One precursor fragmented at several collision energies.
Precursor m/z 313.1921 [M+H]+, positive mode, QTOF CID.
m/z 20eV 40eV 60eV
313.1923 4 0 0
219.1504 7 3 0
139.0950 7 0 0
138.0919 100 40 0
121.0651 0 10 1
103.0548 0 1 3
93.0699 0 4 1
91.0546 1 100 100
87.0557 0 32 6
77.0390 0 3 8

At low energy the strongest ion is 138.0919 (C8H12NO+), but at high energy 91.0546 (C7H7+) outgrows it.
FRAGMENTS	138.0919 C8H12NO+, 121.0651 C8H9O+, 91.0546 C7H7+, 87.0557 C3H7N2O+
FORMULA	C19H24N2O2
SMILES	c1ccccc1CCC(C)NC(=O)NCCOc1ccccc1
